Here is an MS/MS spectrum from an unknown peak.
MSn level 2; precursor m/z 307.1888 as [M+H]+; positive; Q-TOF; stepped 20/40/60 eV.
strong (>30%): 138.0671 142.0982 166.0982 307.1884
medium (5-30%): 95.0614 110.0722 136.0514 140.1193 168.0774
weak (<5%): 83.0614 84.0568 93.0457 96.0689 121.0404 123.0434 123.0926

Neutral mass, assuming [M+H]+: 307.1888 - 1.0073 = 306.1815 Da.
Exam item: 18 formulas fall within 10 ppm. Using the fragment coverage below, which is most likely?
C11H23FN6O3 -0.1 ppm, 99%
C16H25F3O2 +2.8 ppm, 90%
C14H22N6O2 +3.6 ppm, 100%
C18H26O4 -5.2 ppm, 92%
C9H23ClN10 +6.4 ppm, 73%
In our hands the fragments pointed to C14H22N6O2: +3.6 ppm, RDBE 7.
What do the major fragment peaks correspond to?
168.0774 C7H10N3O2+, loss of C7H13N3
166.0982 C8H12N3O+, loss of C6H11N3O
142.0982 C6H12N3O+, loss of C8H11N3O
140.1193 C7H14N3+, loss of C7H9N3O2
138.0671 C6H8N3O+, loss of C8H15N3O
136.0514 C6H6N3O+, loss of C8H17N3O
123.0926 C7H11N2+, loss of C7H12N4O2
110.0722 C5H8N3+, loss of C9H15N3O2
95.0614 C5H7N2+, loss of C9H16N4O2
Q: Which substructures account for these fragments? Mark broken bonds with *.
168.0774 *C(=O)Nc1ccn(CCOC)n1
166.0982 *C(=O)Nc1c(C)nn(CC)c1C
142.0982 *Nc1ccn(CCOC)n1
140.1193 *Nc1c(C)nn(CC)c1C
Our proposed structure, CCn1nc(C)c(NC(=O)Nc2ccn(CCOC)n2)c1C, matches the formula C14H22N6O2.
